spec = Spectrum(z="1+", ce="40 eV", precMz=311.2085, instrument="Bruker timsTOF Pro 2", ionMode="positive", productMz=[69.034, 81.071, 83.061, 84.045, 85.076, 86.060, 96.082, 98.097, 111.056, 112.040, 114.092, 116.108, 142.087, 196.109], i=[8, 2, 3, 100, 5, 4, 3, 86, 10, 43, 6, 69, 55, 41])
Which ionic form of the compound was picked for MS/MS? [M+H]+
Deduce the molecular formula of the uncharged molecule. C15H26N4O3
Structure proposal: CC1CN(C(=O)NCCCc2nc(C(C)C)no2)CC(C)O1
